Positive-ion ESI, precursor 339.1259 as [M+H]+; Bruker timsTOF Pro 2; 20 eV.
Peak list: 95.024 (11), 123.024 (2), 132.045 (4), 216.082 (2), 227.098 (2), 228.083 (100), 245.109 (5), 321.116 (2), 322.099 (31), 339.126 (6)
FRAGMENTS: 322.099 C18H13FN3O2+; 245.109 C14H14FN2O+; 228.083 C14H11FNO+; 95.024 C4H3N2O+
FORMULA: C18H15FN4O2
RDBE: 13
NAME: N-{[3-(3-fluorobenzamido)phenyl]methyl}-1H-pyrazole-4-carboxamide
SMILES: O=C(NCc1cccc(NC(=O)c2cccc(F)c2)c1)c1cn[nH]c1
